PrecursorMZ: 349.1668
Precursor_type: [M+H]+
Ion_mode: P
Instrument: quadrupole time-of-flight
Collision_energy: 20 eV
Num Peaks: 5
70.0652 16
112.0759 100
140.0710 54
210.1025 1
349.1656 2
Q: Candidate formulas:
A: C13H20N10S (+0.6 ppm), C14H25ClF4N2O (+1.1 ppm), C20H20N4O2 (+2.6 ppm), C12H25ClN8S (-4.6 ppm), C14H28ClF3N2S (-5.3 ppm); 60 CHNOPSFCl formulas within 10 ppm
Q: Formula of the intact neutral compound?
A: C20H20N4O2
Q: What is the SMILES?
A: CC(=O)N1CCCC1C(=O)Nc1ccc(-n2ncc3ccccc32)cc1
